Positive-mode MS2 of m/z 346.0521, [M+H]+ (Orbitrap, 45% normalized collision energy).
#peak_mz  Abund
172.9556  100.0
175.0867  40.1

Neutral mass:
345.0436
Which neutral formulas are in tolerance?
C9H13F2N3O7S (+1.7 ppm), C17H13Cl2N3O (+3.6 ppm), C16H13ClN3O2P (+4.2 ppm); 52 CHNOPSFCl formulas within 5 ppm
What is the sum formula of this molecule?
C17H13Cl2N3O
Looking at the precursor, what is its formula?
C17H14Cl2N3O+
Note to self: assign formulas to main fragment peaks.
172.9556 C7H3Cl2O+
Functional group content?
amide; benzene ring; pyridine; aryl chloride
Any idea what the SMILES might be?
Cc1cc(C)c2ccc(NC(=O)c3ccc(Cl)cc3Cl)nc2n1
